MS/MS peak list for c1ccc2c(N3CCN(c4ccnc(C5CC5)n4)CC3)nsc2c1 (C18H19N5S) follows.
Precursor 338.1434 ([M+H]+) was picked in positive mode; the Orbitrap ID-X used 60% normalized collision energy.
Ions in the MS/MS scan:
[68.0493, 14]
[95.0602, 27]
[119.0602, 20]
[133.0632, 17]
[135.0915, 20]
[162.1023, 100]
[177.0478, 39]
[203.0635, 55]
